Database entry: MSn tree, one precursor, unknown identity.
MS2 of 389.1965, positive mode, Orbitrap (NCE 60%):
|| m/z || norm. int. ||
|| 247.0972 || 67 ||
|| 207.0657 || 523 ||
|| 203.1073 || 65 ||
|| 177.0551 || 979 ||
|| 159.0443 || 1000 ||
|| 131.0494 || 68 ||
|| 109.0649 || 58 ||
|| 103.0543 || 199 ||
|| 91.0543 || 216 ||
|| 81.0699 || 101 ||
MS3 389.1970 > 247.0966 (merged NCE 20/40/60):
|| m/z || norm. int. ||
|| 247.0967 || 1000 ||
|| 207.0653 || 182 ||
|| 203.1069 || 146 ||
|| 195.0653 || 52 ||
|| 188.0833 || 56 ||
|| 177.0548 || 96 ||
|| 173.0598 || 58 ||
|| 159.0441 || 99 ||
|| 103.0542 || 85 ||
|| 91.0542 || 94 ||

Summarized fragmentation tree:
C22H29O6+ -(C8H14O2)-> C14H15O4+
1. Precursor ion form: [M+H]+
2. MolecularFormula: C22H28O6
3. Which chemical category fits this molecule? Terpene lactones
4. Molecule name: Mycophenolic acid IV
5. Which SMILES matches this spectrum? COc1c(C)c2c(c(O)c1CC=C(C)CCC=C(C)CCC(=O)O)C(=O)OC2
